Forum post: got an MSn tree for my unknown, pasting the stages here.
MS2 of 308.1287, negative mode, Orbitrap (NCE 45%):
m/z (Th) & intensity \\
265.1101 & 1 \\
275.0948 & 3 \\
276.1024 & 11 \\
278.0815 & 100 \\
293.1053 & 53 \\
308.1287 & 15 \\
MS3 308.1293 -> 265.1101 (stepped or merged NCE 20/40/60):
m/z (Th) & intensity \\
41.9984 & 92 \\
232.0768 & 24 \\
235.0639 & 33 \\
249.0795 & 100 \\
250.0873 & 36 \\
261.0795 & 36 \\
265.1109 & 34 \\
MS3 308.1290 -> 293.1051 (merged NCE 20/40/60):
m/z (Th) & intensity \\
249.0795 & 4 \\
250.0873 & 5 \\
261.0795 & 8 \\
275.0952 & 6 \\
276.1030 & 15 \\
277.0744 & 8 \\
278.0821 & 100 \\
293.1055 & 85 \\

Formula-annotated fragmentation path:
C19H18NO3- -(C2H3O)-> C17H15NO2-
C19H18NO3- -(CH3)-> C18H15NO3-
Q: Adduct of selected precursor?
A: [M-H]-
Q: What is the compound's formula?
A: C19H19NO3
Q: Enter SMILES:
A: COc1ccc2c(=O)c(-c3c(C)cc(C)cc3C)c(O)[nH]c2c1
